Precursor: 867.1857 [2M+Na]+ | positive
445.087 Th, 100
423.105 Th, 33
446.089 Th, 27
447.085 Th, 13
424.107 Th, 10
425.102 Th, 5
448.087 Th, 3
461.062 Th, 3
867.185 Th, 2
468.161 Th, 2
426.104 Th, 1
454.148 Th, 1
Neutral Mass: 422.0970
Formula: C19H22N2O5S2
Instrument: Bruker timsTOF Pro 2
Collision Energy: 20 eV
Ccs: 279.6
